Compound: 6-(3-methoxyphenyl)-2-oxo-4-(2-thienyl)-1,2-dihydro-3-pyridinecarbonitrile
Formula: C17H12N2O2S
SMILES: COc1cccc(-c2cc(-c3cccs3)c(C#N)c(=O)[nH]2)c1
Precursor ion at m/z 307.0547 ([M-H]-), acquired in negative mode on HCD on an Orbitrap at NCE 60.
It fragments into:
mz,intensity
41.9980,25
236.0402,282
263.0273,171
264.0350,999
292.0301,347
